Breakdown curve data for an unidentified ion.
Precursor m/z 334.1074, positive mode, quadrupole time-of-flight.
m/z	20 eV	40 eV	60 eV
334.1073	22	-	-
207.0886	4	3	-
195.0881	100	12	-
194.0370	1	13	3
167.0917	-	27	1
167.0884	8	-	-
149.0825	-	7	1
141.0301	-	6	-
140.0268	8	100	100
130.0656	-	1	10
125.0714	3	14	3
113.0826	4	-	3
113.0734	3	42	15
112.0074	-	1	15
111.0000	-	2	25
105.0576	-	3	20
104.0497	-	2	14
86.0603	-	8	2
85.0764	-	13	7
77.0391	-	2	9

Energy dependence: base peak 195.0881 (C8H11N4O2+) at low CE -> 140.0268 (C7H7ClN+) at high CE.
Question: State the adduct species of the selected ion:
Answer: [M+H]+
Question: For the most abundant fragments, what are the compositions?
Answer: 195.0881 C8H11N4O2+; 194.0370 C10H9ClNO+; 167.0917 C7H11N4O+; 140.0268 C7H7ClN+; 130.0656 C9H8N+; 112.0074 C6H5Cl+; 111.0000 C6H4Cl+; 105.0576 C7H7N+
Question: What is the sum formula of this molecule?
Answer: C15H16ClN5O2
Question: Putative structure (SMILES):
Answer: Cc1c(NC(=O)C2CC(=O)N(c3ccc(Cl)cc3)C2)nnn1C
